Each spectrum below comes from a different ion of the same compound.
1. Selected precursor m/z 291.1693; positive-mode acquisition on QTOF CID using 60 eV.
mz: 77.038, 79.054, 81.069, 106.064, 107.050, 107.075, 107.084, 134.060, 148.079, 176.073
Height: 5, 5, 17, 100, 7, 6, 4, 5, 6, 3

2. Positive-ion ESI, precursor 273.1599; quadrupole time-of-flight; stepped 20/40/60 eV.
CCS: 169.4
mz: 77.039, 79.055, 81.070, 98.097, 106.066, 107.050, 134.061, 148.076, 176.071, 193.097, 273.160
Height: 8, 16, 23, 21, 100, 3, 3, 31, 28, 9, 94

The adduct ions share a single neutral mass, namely 290.1620 from 291.1693 as [M+H]+; 290.1632 from 273.1599 as [M+H-H2O]+.
Molecular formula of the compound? C16H22N2O3
Annotated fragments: from the [M+H-H2O]+ precursor, 176.071 C10H10NO2+, 148.076 C9H10NO+, 106.066 C7H8N+, 98.097 C6H12N+, 81.070 C6H9+
Annotated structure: CC(=O)Nc1ccc(CC(=O)NC2CCC(O)CC2)cc1
